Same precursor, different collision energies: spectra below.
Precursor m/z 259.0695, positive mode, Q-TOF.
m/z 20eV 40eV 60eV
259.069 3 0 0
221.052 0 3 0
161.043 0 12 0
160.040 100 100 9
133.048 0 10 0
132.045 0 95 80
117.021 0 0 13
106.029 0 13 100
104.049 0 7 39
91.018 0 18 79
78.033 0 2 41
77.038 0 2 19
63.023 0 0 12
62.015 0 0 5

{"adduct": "[M+H]+", "fragments": "160.040 C9H6NO2+, 132.045 C8H6NO+, 117.021 C7H3NO+, 104.049 C7H6N+, 77.038 C6H5+", "formula": "C11H9F3N2O2", "smiles": "Cc1nc2c(C(=O)NCC(F)(F)F)cccc2o1", "name": "2-methyl-N-(2,2,2-trifluoroethyl)-1,3-benzoxazole-4-carboxamide"}
